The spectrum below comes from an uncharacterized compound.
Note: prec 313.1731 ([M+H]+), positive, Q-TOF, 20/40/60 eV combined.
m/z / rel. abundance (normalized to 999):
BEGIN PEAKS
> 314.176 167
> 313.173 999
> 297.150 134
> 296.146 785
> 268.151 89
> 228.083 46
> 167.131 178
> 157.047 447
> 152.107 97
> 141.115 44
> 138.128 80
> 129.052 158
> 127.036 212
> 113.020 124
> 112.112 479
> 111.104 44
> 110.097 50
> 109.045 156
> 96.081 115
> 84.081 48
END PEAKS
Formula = C16H22F2N2O2
Smiles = CC(Oc1ccc(F)c(F)c1)C(=O)N1CCCC(C(C)N)C1
